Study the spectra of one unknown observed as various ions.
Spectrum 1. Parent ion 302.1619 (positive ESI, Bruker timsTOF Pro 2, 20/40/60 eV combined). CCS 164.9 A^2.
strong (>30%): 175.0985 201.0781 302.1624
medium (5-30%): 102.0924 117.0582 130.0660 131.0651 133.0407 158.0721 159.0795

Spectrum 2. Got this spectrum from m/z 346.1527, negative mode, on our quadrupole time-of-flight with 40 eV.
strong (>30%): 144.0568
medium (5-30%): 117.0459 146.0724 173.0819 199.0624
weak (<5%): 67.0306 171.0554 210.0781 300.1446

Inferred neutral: 301.1546 from 302.1619 as [M+H]+; 301.1545 from 346.1527 as [M+HCOO]-
Which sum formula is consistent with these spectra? C15H19N5O2. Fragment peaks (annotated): from the [M+H]+ precursor, 201.0781 C10H9N4O+, 175.0985 C9H11N4+, 158.0721 C9H8N3+, 133.0407 C7H5N2O+, 102.0924 C5H12NO+. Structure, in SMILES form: O1CCC(CNC(=O)NCc2ccnc(-n3cccn3)c2)C1.
